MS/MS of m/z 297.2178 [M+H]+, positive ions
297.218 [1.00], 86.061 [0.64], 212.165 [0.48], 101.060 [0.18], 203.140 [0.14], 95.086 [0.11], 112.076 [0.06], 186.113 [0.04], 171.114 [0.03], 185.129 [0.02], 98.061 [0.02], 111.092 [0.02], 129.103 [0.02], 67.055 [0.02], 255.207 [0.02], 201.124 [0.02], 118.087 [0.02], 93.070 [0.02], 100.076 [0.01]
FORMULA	C16H28N2O3
FRAGMENTS	212.165 C12H22NO2+; 203.140 C9H19N2O3+; 186.113 C9H16NO3+; 171.114 C8H15N2O2+; 112.076 C6H10NO+; 101.060 C5H9O2+; 95.086 C7H11+; 86.061 C4H8NO+
SMILES	COC(=O)CCCN1CCN(C(C)=O)C2(CCCCC2)C1
INSTRUMENT	Bruker timsTOF Pro 2
COLLISION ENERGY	20/40/60 eV combined
CCS	169.6
